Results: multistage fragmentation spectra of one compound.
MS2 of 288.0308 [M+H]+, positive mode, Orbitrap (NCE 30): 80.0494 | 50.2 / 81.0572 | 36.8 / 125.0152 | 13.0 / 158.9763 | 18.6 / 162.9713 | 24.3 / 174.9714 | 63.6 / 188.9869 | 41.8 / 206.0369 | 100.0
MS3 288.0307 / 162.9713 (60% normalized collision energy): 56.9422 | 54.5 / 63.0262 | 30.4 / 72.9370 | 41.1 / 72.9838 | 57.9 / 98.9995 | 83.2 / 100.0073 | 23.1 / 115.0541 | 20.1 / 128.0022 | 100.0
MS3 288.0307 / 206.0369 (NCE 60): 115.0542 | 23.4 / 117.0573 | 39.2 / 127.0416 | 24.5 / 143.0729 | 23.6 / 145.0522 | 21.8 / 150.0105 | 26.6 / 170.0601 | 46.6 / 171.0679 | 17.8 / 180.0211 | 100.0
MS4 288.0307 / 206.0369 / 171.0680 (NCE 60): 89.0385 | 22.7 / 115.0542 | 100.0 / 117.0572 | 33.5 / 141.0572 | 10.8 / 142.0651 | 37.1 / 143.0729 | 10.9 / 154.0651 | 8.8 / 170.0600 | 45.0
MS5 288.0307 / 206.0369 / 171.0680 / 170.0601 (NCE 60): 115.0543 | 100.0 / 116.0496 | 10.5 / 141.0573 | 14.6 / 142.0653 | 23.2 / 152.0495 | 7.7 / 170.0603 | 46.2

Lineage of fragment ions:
C11H12Cl2N3O2+, minus C5H7N3O gives C6H5Cl2O+
- Neutral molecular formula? C11H11Cl2N3O2
- Predicted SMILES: OCc1cn(CCOc2c(Cl)cccc2Cl)nn1
